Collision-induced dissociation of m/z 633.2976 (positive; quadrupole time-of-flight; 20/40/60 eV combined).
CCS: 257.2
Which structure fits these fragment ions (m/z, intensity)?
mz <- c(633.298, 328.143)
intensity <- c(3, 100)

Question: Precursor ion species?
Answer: [2M+Na]+
Question: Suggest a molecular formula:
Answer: C16H20FN3O2
Question: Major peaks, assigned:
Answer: 328.143 C16H20FN3NaO2+
